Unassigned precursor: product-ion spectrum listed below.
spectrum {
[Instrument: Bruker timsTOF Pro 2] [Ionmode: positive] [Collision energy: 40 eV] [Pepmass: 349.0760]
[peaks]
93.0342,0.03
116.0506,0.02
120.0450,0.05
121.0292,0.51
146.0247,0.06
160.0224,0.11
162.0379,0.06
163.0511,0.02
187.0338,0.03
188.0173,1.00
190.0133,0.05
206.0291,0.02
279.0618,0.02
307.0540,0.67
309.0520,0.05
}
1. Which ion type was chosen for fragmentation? [M+H]+
2. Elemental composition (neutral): C18H12N4O2S
3. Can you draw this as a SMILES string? O=C(Nc1ccc(-c2nnco2)cc1)c1csc(-c2ccccc2)n1
